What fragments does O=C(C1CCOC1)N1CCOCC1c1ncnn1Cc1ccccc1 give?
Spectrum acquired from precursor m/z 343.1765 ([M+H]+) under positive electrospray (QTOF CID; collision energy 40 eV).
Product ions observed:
91.055 (100) "C7H7+", 160.087 (45) "C9H10N3+", 86.061 (14) "C4H8NO+", 245.140 (12) "C13H17N4O+", 202.098 (6) "C11H12N3O+", 142.086 (5) "C7H12NO2+",
174.104 (2) "C10H12N3+"
Collision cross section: 179.1
